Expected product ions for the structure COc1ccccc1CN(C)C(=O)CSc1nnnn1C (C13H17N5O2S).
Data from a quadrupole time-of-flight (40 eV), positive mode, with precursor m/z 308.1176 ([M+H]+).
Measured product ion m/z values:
mass,I(rel),ion
65.039,2,C5H5+
91.054,100,C7H7+
93.070,11,C7H9+
121.065,49,C8H9O+
